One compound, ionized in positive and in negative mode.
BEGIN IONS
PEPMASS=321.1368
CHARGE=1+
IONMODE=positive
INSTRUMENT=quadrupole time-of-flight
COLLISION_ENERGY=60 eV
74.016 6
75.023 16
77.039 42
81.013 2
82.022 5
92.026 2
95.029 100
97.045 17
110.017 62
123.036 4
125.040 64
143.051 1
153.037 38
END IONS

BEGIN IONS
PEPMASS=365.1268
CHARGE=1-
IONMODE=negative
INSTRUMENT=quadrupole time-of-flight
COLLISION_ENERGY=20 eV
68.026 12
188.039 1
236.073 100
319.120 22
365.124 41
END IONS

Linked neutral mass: 320.1295 from 321.1368 as [M+H]+, 320.1286 from 365.1268 as [M+HCOO]-
FORMULA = C15H17FN4O3
FRAGMENTS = from the [M+H]+ precursor, 125.040 C7H6FO+; 97.045 C6H6F+; 95.029 C6H4F+; 77.039 C6H5+; 75.023 C6H3+
SMILES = COc1cc(C(=O)N2CCC(O)(Cn3ccnn3)C2)ccc1F
